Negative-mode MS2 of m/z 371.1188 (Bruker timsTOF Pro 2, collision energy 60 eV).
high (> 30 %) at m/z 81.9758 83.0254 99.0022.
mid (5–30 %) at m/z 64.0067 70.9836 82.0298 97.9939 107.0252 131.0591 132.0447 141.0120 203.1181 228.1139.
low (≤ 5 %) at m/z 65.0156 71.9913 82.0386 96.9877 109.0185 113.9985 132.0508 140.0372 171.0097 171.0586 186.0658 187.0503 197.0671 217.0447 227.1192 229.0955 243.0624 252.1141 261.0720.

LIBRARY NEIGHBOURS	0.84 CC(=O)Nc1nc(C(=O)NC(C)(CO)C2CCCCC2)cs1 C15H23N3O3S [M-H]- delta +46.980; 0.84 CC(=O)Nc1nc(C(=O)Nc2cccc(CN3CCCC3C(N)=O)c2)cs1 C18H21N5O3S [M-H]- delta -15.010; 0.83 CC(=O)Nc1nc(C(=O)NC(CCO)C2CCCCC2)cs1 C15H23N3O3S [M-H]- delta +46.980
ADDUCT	[M-H]-
NEUTRAL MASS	372.1256
FORMULA	C18H20N4O3S
FRAGMENTS	203.1181 C12H15N2O-, 99.0022 C3H3N2S-, 81.9758 C3NS-
SMILES	CC(=O)Nc1nc(C(=O)Nc2cc(C(=O)NCC3CC3)ccc2C)cs1
